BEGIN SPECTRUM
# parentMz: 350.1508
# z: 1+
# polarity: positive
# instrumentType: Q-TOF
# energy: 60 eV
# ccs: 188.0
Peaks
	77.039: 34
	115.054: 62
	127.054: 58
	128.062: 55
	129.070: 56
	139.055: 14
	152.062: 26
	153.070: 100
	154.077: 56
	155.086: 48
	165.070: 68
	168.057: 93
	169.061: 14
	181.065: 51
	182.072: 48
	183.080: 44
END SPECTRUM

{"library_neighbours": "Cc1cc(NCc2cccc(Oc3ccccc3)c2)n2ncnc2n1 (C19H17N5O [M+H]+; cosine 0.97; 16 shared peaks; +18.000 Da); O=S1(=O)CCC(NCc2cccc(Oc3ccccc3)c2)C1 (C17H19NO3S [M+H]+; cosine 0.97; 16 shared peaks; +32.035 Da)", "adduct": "[M+H]+", "candidate_formulas": "C20H19N3O3 (+2.5 ppm), C18H18F3N3O (+9.5 ppm), C17H21ClFN5 (-9.8 ppm); 65 CHNOPSFCl formulas within 10 ppm", "formula": "C20H19N3O3", "fragments": "165.070 C13H9+; 154.077 C12H10+; 153.070 C12H9+", "diagnostic_ions": "77.039 = phenyl", "smiles": "Cc1n[nH]c(=O)c(C(=O)NCc2cccc(Oc3ccccc3)c2)c1C"}
